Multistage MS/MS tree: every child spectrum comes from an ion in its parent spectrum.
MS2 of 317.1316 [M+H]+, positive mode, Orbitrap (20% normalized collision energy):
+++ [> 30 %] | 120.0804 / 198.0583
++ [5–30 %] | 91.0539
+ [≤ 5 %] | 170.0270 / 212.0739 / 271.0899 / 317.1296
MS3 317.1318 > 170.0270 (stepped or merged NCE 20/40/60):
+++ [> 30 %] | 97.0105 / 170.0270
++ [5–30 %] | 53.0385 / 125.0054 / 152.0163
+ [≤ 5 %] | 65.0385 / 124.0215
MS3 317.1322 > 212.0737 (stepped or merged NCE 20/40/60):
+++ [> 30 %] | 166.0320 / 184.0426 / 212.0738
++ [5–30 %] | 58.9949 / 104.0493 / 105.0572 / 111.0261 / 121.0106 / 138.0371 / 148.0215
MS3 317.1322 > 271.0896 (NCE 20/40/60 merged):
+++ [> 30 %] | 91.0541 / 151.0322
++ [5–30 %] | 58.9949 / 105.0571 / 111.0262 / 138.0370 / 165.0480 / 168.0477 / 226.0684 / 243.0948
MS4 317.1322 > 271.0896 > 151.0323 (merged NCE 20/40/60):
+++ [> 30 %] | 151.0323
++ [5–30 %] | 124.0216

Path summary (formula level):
C17H21N2O2S+ -(C10H13N)-> C7H8NO2S+
C17H21N2O2S+ -(C7H7N)-> C10H14NO2S+
C17H21N2O2S+ -(C2H6O)-> C15H15N2OS+ -(C8H8O)-> C7H7N2S+
{"formula": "C17H20N2O2S", "smiles": "CCOC(=O)c1c(N)sc2c1CCN(Cc1ccccc1)C2", "name": "Tinoridine"}
